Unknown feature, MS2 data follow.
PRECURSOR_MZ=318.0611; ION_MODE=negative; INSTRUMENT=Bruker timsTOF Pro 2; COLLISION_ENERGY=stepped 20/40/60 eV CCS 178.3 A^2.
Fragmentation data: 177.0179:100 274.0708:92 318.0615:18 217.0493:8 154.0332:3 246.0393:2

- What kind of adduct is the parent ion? [M-H]-
- Write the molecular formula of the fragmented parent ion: C16H13FNO3S-
- Which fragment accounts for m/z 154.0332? C7H8NOS-
- Elemental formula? C16H14FNO3S
- Rings/DBs: 10
- Detected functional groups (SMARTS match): carboxylic acid; amide; benzene ring; pyrrolidine; thiophene; aryl fluoride
- Suggested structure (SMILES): O=C(O)C1CCCN1C(=O)c1ccc(-c2cccc(F)c2)s1
